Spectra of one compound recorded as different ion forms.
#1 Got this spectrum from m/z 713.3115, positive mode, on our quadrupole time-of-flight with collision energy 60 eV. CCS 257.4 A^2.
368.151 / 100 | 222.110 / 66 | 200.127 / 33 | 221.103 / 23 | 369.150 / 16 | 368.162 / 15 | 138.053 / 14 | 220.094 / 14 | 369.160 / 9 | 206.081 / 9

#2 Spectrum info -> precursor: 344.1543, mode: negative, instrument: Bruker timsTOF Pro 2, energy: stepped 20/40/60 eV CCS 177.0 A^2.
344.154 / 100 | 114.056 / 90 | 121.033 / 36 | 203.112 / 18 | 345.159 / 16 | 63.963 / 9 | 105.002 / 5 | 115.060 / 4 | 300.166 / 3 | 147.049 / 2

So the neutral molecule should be 345.1611 from 713.3115 as [2M+Na]+; 345.1616 from 344.1543 as [M-H]-.
1. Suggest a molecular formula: C16H27NO5S
2. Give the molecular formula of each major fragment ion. from the [2M+Na]+ precursor, 368.151 C16H27NNaO5S+; 222.110 C10H17NNaO3+; 220.094 C10H15NNaO3+; 138.053 C5H9NNaO2+
3. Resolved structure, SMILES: CC(C)C(C(=O)N1CCC(C(=O)O)C1)S(=O)(=O)C1CCCCC1
